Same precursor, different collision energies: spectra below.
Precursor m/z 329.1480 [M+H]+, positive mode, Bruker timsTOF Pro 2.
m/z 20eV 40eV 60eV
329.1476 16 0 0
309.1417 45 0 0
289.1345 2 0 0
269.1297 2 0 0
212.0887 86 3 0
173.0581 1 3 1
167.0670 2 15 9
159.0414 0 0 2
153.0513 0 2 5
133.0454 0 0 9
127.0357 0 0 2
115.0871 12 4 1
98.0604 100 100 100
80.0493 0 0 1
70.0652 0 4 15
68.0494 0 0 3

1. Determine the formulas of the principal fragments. 309.1417 C16H19F2N2O2+; 212.0887 C11H12F2NO+; 167.0670 C10H9F2+; 115.0871 C5H11N2O+; 98.0604 C5H8NO+; 70.0652 C4H8N+
2. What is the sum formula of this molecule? C16H19F3N2O2
3. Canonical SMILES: CC(CC(=O)NC1CC(=O)N(C)C1)c1ccc(C(F)(F)F)cc1
